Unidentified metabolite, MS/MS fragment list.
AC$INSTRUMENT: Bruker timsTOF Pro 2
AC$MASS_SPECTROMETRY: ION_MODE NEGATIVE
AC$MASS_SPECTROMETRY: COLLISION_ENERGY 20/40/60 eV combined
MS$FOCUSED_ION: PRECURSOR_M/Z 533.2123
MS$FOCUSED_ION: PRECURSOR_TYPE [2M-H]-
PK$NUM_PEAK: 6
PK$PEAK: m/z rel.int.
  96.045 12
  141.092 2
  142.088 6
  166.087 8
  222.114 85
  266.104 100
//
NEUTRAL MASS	267.1107
PRECURSOR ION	C26H33N2O10-
FRAGMENTS	266.104 C13H16NO5-, 222.114 C12H16NO3-, 166.087 C9H12NO2-, 142.088 C7H12NO2-, 96.045 C5H6NO-
FORMULA	C13H17NO5
RDBE	6
GROUPS	carboxylic acid; amide; furan
SMILES	CC1(C(=O)NCc2ccc(C(=O)O)o2)CCCOC1
